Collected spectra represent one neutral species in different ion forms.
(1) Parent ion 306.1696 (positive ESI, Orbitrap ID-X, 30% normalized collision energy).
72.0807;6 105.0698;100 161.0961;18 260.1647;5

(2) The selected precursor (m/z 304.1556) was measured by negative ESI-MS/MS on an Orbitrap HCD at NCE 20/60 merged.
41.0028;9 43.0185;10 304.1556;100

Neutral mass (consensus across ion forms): 305.1623 from 306.1696 as [M+H]+; 305.1629 from 304.1556 as [M-H]-
- Neutral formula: C17H23NO4
- Major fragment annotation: from the [M-H]- precursor, 43.0185 C2H3O-; 41.0028 C2HO-
- Structural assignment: CCCN(Cc1ccc(C)cc1)C(=O)C1CCC(C(=O)O)O1
